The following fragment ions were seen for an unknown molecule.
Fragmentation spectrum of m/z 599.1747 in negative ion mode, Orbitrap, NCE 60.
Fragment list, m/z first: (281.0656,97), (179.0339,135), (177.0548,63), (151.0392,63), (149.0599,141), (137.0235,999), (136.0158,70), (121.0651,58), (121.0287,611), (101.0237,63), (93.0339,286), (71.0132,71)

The [M-H]- assignment implies a neutral mass of 599.1747 + 1.0073 = 600.1820 Da.
Considering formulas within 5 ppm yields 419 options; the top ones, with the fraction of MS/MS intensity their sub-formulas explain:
C23H37O16P +0.1 ppm, 100%
C24H37ClO15 -0.2 ppm, 100%
C30H32O13 -3.9 ppm, 100%
Rather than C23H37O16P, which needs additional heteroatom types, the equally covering C30H32O13 is selected (-3.9 ppm, RDBE 15).
My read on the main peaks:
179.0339 C9H7O4-, loss of C21H24O9
149.0599 C9H9O2-, loss of C21H22O11
137.0235 C7H5O3-, loss of C23H26O10
121.0287 C7H5O2-, loss of C23H26O11
93.0339 C6H5O-, loss of C24H26O12
Result: mudanpioside C | C30H32O13 | CC12CC3(O)OC(O1)C1(COC(=O)c4ccccc4)C3CC21OC1OC(COC(=O)c2ccc(O)cc2)C(O)C(O)C1O
Which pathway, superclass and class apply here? Terpenoids > Monoterpenoids
